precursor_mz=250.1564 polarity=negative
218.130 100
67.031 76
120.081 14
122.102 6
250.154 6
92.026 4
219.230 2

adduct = [M-H]-
candidate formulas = C13H21N3O2 (+1.2 ppm), C10H22FN3O3 (-3.4 ppm), C8H22ClN7 (+4.6 ppm), C12H26ClNO2 (-6.1 ppm); 5 CHNOPSFCl formulas within 10 ppm
formula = C13H21N3O2
precursor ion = C13H20N3O2-
fragments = 218.130 C12H16N3O-, 120.081 C8H10N-, 67.031 C3H3N2-
smiles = COC1(CNC(=O)c2cc[nH]n2)CCC(C)CC1
name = N-[(1-methoxy-4-methylcyclohexyl)methyl]-1H-pyrazole-3-carboxamide
instrument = Bruker timsTOF Pro 2
collision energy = 40 eV
ccs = 164.9
